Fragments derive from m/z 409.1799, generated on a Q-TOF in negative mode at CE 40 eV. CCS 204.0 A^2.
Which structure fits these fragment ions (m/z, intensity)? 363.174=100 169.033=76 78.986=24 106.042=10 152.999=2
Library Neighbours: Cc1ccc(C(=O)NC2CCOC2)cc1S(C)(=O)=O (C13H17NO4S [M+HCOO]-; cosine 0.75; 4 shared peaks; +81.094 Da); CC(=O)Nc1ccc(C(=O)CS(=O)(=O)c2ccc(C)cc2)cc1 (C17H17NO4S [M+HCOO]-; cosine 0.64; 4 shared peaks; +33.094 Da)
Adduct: [M+HCOO]-
Neutral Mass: 364.1821
Formula: C19H28N2O3S
Precursor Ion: C20H29N2O5S-
Smiles: Cc1ccc(C(=O)NC2CCN(C3CCCC3)CC2)cc1S(C)(=O)=O
Name: N-(1-cyclopentylpiperidin-4-yl)-3-methanesulfonyl-4-methylbenzamide
